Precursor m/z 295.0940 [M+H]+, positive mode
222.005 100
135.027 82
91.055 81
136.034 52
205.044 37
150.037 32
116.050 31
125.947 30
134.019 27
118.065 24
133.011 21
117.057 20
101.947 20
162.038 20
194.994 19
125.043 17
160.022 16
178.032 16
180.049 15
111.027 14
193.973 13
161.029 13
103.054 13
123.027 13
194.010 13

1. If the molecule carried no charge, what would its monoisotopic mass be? 294.0861
2. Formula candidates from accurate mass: C11H19O7P (-0.4 ppm), C14H18N2OS2 (+2.3 ppm), C7H15FN8S2 (+7.5 ppm); 52 CHNOPSFCl formulas within 10 ppm
3. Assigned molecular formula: C14H18N2OS2
4. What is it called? 5-[(2-methylpropyl)sulfanyl]-8-thia-4,6-diazatricyclo[7.4.0.0,2,7]trideca-1(9),2(7),5-trien-3-one
5. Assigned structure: CC(C)CSc1nc2sc3c(c2c(=O)[nH]1)CCCC3
6. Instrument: Bruker timsTOF Pro 2
7. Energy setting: 60 eV
8. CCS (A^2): 169.5
